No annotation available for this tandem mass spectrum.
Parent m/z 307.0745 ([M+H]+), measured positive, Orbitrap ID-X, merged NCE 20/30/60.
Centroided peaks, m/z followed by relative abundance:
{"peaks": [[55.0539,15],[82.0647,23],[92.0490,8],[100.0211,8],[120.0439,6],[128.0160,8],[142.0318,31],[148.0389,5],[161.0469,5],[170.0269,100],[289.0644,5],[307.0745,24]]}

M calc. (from [M+H]+): 307.0745 - 1.0073 = 306.0672 Da
Searched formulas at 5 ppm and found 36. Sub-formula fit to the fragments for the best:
C14H14N2O4S -0.7 ppm, 100%
C12H8F2N6O2 -1.5 ppm, 78%
C9H15ClN6O2S +2.1 ppm, 98%
C8H15N6O3PS +2.7 ppm, 98%
C11H15FN2O5S -4.4 ppm, 100%
Coverage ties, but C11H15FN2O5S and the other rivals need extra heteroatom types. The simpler C14H14N2O4S is right (-0.7 ppm; RDBE 9).
Can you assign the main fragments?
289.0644 C14H13N2O3S+, loss of water (H2O)
170.0269 C7H8NO2S+, loss of C7H7NO2
161.0469 C9H7NO2+, loss of C5H8NO2S
148.0389 C8H6NO2+, loss of C6H9NO2S
142.0318 C6H8NOS+, loss of C8H7NO3
128.0160 C5H6NOS+, loss of C9H9NO3
120.0439 C7H6NO+, loss of C7H9NO3S
100.0211 C4H6NS+, loss of C10H9NO4
92.0490 C6H6N+, loss of C8H9NO4S
Fragment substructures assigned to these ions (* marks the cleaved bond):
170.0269 *C(=O)CSc1nc(C)c(C)o1
142.0318 *CSc1nc(C)c(C)o1
128.0160 *Sc1nc(C)c(C)o1
Match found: C14H14N2O4S / O1COc2cc(NC(=O)CSc3nc(C)c(C)o3)ccc21
